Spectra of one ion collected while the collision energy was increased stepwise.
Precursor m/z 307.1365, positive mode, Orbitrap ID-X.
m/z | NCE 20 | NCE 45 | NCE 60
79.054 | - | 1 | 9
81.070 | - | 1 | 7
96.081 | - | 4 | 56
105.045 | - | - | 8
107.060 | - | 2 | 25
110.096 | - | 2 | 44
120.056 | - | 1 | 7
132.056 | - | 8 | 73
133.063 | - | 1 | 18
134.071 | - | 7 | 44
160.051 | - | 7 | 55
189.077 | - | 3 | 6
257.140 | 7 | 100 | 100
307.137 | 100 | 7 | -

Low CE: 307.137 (C15H17F2N4O+) most intense. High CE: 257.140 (C14H17N4O+) most intense.
- Which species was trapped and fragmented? [M+H]+
- Major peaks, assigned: 257.140 C14H17N4O+, 160.051 C8H6N3O+, 134.071 C7H8N3+, 133.063 C7H7N3+, 132.056 C7H6N3+, 110.096 C7H12N+, 96.081 C6H10N+
- Formula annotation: C15H16F2N4O
- Structure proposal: O=C(Cn1ncc2ncccc21)N1CCC2(CC1)CC2(F)F
